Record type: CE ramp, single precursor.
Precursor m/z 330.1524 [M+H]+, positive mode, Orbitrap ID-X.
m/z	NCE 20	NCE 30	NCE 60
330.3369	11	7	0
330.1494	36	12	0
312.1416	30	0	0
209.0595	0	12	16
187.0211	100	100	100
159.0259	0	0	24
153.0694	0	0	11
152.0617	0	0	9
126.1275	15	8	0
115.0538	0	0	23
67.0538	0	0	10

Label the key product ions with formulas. 312.1416 C19H22NOS+; 187.0211 C11H7OS+; 159.0259 C10H7S+; 126.1275 C8H16N+; 67.0538 C5H7+. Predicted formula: C19H23NO2S. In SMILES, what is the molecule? O=C(NCC(O)C1CCCCC1)c1ccc(-c2ccsc2)cc1.
